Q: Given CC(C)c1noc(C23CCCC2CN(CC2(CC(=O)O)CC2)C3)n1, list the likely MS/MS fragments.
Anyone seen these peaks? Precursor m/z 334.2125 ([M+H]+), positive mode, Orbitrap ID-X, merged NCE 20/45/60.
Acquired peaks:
{"peaks": {"43.0177": [13, "C2H3O+"], "44.0493": [4, "C2H6N+"], "67.0540": [22, "C5H7+"], "71.0488": [91, "C4H7O+"], "79.0538": [4, "C6H7+"], "81.0695": [29, "C6H9+"], "91.0539": [25, "C7H7+"], "93.0695": [10, "C7H9+"], "95.0488": [5, "C6H7O+"], "110.0961": [100, "C7H12N+"], "113.0594": [5, "C6H9O2+"], "138.0911": [11, "C8H12NO+"], "146.0598": [5, "C9H8NO+"], "174.1022": [4, "C10H12N3+"], "192.1129": [6, "C10H14N3O+"], "219.0320": 5, "222.1591": [16, "C12H20N3O+"], "250.1439": 14, "316.2017": [5, "C18H26N3O2+"], "334.2123": [89, "C18H28N3O3+"]}}
